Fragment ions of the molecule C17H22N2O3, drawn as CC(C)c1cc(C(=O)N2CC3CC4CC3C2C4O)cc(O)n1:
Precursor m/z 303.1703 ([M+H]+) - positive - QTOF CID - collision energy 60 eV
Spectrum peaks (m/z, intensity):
77.039	78	C6H5+
79.055	19	C6H7+
81.071	16	C6H9+
91.055	100	C7H7+
93.058	62	C6H7N+
93.070	48	C7H9+
94.066	16	C6H8N+
108.081	49	C7H10N+
121.054	10	C7H7NO+
136.076	46	C8H10NO+
137.084	39	C8H11NO+
164.073	11	C9H10NO2+
